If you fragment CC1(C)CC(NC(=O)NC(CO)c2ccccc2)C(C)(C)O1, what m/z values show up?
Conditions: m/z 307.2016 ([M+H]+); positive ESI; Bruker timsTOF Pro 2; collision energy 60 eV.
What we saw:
67.0543 238
70.0655 295
77.0389 393
79.0544 212
81.0704 186
96.0814 90
103.0547 999
109.1015 201
